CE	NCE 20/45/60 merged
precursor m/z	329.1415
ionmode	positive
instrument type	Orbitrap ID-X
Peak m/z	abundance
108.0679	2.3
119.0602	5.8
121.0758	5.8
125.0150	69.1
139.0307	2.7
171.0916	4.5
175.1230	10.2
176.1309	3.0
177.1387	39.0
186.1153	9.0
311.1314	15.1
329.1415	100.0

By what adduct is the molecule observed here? [M+H]+. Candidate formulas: C14H26F2O2S2 (0.0 ppm), C19H21ClN2O (-0.1 ppm), C18H21N2O2P (+0.5 ppm), C10H25N4O4PS (+2.5 ppm); 25 CHNOPSFCl formulas within 5 ppm. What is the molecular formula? C19H21ClN2O. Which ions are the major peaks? 311.1314 C19H20ClN2+; 186.1153 C12H14N2+; 177.1387 C11H17N2+; 175.1230 C11H15N2+; 171.0916 C11H11N2+; 125.0150 C7H6Cl+; 121.0758 C7H9N2+; 119.0602 C7H7N2+. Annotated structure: C1CCCN(c2ccccc2NC(=O)Cc2ccc(Cl)cc2)C1.
